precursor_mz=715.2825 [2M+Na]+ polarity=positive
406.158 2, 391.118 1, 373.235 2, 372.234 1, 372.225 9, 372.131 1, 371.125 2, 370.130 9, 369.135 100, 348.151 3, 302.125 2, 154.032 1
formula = C17H22N4O2S
fragments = 369.135 C17H22N4NaO2S+
smiles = C1CCCC(n2nccc2NC(=O)C(C)NC(=O)c2cccs2)C1
instrument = Bruker timsTOF Pro 2
collision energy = stepped 20/40/60 eV
ccs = 262.3
